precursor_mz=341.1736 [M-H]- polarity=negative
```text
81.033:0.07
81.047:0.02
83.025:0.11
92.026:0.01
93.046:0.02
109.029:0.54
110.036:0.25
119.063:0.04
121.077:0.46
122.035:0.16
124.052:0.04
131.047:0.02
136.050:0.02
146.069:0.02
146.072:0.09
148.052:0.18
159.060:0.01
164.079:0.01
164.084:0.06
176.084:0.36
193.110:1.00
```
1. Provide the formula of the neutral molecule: C17H22N6O2
2. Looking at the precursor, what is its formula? C17H21N6O2-
3. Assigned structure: O=C(NC1CCCN(c2ncc[nH]c2=O)C1)c1[nH]nc2c1CCCC2
4. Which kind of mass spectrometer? Bruker timsTOF Pro 2
5. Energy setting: 60 eV
6. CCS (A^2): 186.0
